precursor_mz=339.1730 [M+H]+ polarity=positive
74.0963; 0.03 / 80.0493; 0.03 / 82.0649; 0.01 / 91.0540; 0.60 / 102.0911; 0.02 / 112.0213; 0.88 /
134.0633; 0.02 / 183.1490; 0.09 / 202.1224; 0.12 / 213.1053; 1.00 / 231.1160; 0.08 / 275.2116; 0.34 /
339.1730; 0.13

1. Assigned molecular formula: C17H26N2O3S
2. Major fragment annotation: 231.1160 C10H19N2O2S+; 213.1053 C10H17N2OS+; 183.1490 C10H19N2O+; 112.0213 C5H6NS+; 91.0540 C7H7+
3. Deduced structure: c1cccc(CS(=O)(=O)N2CCC(C(=O)N(CC)CC)CC2)c1
4. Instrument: Orbitrap ID-X
5. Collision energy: 20% (normalized)
